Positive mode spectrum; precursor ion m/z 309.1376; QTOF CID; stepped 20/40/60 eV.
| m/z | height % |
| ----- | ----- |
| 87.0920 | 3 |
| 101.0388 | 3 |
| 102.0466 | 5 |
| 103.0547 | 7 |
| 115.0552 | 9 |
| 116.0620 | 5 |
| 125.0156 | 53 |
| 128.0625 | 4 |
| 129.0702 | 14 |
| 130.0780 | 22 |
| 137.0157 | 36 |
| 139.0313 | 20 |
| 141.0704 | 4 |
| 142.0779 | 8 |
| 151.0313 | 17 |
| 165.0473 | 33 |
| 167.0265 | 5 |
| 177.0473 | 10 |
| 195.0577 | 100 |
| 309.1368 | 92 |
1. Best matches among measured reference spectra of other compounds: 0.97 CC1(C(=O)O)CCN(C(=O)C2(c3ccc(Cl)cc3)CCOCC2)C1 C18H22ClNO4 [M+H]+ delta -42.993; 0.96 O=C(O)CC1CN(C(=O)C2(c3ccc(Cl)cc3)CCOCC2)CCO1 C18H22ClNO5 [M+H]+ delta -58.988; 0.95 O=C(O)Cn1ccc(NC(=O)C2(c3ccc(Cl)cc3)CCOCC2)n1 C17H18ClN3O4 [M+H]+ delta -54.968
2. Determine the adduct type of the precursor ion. [M+H]+
3. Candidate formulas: C14H20N4O2S (-1.2 ppm), C14H17F5N2 (-2.8 ppm), C16H21ClN2O2 (+3.8 ppm), C19H17FN2O (-7.0 ppm), C10H16N10S (+7.5 ppm); 35 CHNOPSFCl formulas within 10 ppm
4. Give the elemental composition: C16H21ClN2O2
5. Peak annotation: 195.0577 C11H12ClO+; 165.0473 C10H10Cl+; 137.0157 C8H6Cl+; 130.0780 C10H10+; 125.0156 C7H6Cl+
6. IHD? 7
7. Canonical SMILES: NC1CCN(C(=O)C2(c3ccc(Cl)cc3)CCOCC2)C1
